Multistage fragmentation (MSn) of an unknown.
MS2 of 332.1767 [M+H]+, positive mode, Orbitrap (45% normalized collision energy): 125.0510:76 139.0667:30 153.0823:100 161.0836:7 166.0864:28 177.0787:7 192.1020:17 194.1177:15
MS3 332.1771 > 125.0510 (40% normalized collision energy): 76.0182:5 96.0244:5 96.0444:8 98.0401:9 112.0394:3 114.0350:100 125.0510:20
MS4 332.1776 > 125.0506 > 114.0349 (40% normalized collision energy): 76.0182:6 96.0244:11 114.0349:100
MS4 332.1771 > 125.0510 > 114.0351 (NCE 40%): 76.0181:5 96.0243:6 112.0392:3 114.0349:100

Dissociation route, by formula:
C18H23FN3O2+ -(C12H17NO2)-> C6H6FN2+
Question: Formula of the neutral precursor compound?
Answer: C18H22FN3O2
Question: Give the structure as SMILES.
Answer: COc1cc(OC)cc(N2CCCN(c3cccc(F)n3)CC2)c1
